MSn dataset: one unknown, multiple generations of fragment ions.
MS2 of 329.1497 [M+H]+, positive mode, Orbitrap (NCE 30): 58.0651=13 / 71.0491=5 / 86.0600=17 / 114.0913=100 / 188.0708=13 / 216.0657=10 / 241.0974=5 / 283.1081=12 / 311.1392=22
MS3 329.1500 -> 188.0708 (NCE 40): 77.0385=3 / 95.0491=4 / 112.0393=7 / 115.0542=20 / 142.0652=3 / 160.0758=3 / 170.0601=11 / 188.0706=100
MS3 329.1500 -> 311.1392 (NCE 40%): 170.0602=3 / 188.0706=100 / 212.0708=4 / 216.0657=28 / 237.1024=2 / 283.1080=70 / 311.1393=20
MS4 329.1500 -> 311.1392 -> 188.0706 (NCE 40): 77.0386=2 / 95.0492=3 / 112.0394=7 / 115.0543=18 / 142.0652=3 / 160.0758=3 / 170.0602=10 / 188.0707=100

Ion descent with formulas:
C18H21N2O4+ -(C7H11NO2)-> C11H10NO2+
C18H21N2O4+ -(H2O)-> C18H19N2O3+ -(C7H9NO)-> C11H10NO2+
- Which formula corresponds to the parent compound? C18H20N2O4
- Annotated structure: C(CO)C1COCCN1C(=O)c1cc(Oc2ccccc2)ccn1
